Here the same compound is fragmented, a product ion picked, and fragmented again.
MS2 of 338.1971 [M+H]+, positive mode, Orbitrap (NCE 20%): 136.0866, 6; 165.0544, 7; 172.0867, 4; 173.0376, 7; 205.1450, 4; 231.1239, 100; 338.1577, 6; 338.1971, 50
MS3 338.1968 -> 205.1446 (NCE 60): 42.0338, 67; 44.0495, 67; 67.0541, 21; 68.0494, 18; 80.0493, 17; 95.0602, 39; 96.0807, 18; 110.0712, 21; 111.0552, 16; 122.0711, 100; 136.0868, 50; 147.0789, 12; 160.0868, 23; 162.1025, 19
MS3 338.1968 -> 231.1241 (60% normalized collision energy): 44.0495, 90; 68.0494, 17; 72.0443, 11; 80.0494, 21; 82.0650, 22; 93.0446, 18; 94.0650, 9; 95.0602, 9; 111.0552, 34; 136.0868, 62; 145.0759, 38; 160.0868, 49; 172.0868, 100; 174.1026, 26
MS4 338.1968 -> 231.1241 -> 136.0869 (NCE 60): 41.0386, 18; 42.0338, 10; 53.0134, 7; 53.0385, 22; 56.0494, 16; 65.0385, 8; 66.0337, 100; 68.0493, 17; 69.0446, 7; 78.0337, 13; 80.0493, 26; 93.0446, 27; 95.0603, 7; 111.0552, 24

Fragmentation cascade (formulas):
C19H24N5O+ -(C8H7NO)-> C11H17N4+
C19H24N5O+ -(C7H9N)-> C12H15N4O+ -(C5H5NO)-> C7H10N3+
{"formula": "C19H23N5O", "smiles": "Cc1ccnc(N2CC3CN(C(=O)Nc4ccccc4C)CC3C2)n1", "name": "N-(2-methylphenyl)-5-(4-methylpyrimidin-2-yl)-octahydropyrrolo[3,4-c]pyrrole-2-carboxamide"}
